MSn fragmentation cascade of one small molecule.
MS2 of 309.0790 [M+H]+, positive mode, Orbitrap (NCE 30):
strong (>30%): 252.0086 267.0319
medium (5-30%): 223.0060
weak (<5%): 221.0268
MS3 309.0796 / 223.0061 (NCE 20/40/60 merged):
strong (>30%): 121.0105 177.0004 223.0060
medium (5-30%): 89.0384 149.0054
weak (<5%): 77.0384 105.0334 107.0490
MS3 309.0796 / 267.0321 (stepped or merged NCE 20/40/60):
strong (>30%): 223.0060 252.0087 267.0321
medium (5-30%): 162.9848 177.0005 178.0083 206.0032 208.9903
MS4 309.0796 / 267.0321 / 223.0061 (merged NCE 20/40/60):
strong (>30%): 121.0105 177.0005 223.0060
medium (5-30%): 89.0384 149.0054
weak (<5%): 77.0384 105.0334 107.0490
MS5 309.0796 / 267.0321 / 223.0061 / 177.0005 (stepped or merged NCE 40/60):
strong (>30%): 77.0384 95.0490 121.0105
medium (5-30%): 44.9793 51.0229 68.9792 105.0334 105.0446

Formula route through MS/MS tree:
C15H17O5S+, minus C5H10O gives C10H7O4S+
C15H17O5S+, minus C3H6 gives C12H11O5S+, minus C2H4O gives C10H7O4S+, minus CH2O2 gives C9H5O2S+
1. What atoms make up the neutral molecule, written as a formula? C15H16O5S
2. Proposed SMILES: COc1ccc2cc(C(=O)OC(C)C)sc(=O)c2c1OC
